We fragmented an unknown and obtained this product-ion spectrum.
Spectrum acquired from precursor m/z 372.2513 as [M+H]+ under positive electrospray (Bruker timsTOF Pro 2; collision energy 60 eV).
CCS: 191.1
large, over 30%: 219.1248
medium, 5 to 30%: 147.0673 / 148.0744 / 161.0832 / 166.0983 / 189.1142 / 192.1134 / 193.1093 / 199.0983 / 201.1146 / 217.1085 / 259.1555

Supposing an [M+H]+ ion, M works out to 372.2513 - 1.0073 = 371.2440 Da.
Mass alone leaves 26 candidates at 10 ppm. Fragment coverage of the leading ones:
C21H32F3NO +1.1 ppm, 87%
C19H29N7O +1.8 ppm, 100%
C18H33N3O5 +5.4 ppm, 96%
C23H33NO3 -5.4 ppm, 93%
C19H34FN3OS +9.1 ppm, 85%
Most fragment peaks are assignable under C19H29N7O, so it is kept (+1.8 ppm, RDBE 9).
The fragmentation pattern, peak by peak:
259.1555 C14H19N4O+, loss of C5H11N3
219.1248 C11H15N4O+, loss of C8H15N3
201.1146 C11H13N4+, loss of C8H17N3O
161.0832 C8H9N4+, loss of C11H21N3O
147.0673 C7H7N4+, loss of C12H23N3O
Substructure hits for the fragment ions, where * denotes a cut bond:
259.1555 *CC1CC(Nc2cc(N3CC(O)CC3C*)ncn2)C1
219.1248 *c1cc(N2CC(O)CC2CN(C)C)ncn1
201.1146 *c1cc(N2CC(*)CC2CN(C)C)ncn1
Output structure CN(C)CC1CC(O)CN1c1cc(NC2CC(Cn3ccnc3)C2)ncn1, formula C19H29N7O.
